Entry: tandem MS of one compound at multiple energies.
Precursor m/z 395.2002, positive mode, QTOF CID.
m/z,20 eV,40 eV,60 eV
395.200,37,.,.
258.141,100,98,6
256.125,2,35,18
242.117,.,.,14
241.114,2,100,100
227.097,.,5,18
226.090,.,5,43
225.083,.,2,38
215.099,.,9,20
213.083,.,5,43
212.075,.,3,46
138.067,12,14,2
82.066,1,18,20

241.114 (C15H14FN2+) becomes the base peak at high energy, while 258.141 (C15H17FN3+) holds that role at low energy.
Which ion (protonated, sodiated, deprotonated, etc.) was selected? [M+H]+. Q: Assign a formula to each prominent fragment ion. 258.141 C15H17FN3+; 256.125 C15H15FN3+; 241.114 C15H14FN2+; 226.090 C14H11FN2+; 225.083 C14H10FN2+; 215.099 C13H12FN2+; 213.083 C13H10FN2+; 212.075 C13H9FN2+. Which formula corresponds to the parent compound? C21H23FN6O. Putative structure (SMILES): c1cc(-c2ccnc(C3CCN(C(=O)CCCc4c[nH]nn4)CC3)n2)ccc1F.
